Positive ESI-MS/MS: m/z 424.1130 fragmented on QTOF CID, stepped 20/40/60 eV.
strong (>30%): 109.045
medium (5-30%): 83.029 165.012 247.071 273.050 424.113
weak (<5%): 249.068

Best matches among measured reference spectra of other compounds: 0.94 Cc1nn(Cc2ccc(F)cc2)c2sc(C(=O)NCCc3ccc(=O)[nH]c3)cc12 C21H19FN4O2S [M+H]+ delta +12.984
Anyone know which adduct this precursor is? [M+H]+
Formula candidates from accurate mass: C22H18FN3O3S (+1.0 ppm), C13H19ClFN7O6 (-2.9 ppm), C11H26N3O10PS (-4.6 ppm); 219 CHNOPSFCl formulas within 10 ppm
Which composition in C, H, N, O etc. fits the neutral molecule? C22H18FN3O3S
Proposed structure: Cc1nn(Cc2ccc(F)cc2)c2sc(C(=O)NC(C(=O)O)c3ccccc3)cc12
